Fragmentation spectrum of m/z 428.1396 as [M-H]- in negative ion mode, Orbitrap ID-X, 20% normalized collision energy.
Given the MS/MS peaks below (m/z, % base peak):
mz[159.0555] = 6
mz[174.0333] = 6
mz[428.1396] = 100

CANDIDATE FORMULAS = C20H23N5O4S (-0.5 ppm), C15H30Cl2N5O3P (+1.3 ppm), C15H29ClF4NO4P (+2.3 ppm), C13H26ClFN7O4P (+2.9 ppm), C17H24FN5O5S (-3.1 ppm); 94 CHNOPSFCl formulas within 5 ppm
FORMULA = C20H23N5O4S
SMILES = CCn1cnc(S(=O)(=O)N2CCC(C(=O)Nc3cccc(-c4ccno4)c3)CC2)c1
NAME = 1-[(1-ETHYL-1H-IMIDAZOL-4-YL)SULFONYL]-N-[3-(1,2-OXAZOL-5-YL)PHENYL]PIPERIDINE-4-CARBOXAMIDE
